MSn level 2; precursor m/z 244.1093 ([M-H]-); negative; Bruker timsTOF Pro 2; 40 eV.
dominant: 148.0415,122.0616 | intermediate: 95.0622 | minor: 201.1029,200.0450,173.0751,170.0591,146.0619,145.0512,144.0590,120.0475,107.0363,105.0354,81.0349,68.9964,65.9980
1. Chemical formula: C13H15N3O2
2. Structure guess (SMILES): CCn1cc(C(=O)Nc2ccc(C)c(O)c2)cn1
